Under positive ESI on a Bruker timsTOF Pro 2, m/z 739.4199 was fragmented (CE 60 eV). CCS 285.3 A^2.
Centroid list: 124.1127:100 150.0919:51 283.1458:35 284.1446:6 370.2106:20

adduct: [2M+H]+
formula: C21H27N3O3
precursor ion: C42H55N6O6+
fragments: 283.1458 C17H19N2O2+; 150.0919 C9H12NO+; 124.1127 C8H14N+
rdbe: 10
groups: amide, benzene ring, morpholine
smiles: CCn1c(C)cc(C(=O)Nc2cccc(C(=O)N3CCOCC3)c2C)c1C
name: 1-ethyl-2,5-dimethyl-N-[2-methyl-3-(morpholine-4-carbonyl)phenyl]-1H-pyrrole-3-carboxamide
